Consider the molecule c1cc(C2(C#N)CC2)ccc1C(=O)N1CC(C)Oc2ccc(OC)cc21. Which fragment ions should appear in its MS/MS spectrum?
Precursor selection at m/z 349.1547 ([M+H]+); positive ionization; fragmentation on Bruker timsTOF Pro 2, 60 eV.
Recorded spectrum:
x = np.array([89.039, 115.055, 116.052, 140.050, 141.058, 142.065, 170.062])
rel = np.array([7, 100, 26, 12, 22, 18, 11])
